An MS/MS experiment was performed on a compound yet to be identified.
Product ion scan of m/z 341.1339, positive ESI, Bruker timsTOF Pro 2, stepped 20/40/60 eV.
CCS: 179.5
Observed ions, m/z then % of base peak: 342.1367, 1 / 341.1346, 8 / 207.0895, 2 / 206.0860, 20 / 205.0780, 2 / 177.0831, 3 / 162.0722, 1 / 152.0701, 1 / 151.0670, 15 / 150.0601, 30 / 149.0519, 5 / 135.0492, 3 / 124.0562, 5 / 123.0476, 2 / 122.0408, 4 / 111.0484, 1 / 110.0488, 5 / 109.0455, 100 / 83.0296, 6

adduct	[M+H]+
neutral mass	340.1257
precursor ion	C16H22FN2O3S+
fragments	149.0519 C8H6FN2+, 109.0455 C7H6F+
diagnostic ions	109.0455 = fluorobenzyl
formula	C16H21FN2O3S
rdbe	7
groups	benzene ring, aryl fluoride
smiles	CC(C)CCS(=O)(=O)C(C)c1nc(Cc2ccc(F)cc2)no1
